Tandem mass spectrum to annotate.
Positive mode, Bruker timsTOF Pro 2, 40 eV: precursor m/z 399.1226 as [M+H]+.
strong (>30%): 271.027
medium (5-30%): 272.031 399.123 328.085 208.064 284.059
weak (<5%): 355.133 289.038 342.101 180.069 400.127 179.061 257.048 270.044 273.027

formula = C20H19ClN4O3
smiles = CN1CCCN(C(=O)c2cc(-c3ccco3)n(-c3ccc(Cl)cc3)n2)CC1=O
